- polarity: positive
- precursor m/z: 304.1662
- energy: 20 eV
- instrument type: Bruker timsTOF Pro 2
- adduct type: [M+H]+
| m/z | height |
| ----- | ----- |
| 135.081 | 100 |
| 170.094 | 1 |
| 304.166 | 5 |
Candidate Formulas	C16H21N3O3 (+2.1 ppm), C14H23F2N3S (+2.8 ppm), C12H25F3NO2P (+4.7 ppm), C13H25N3O3S (-9.0 ppm); 20 CHNOPSFCl formulas within 10 ppm
Formula	C16H21N3O3
Smiles	COc1cc(CN2CCOC(c3nnc(C)o3)C2)ccc1C
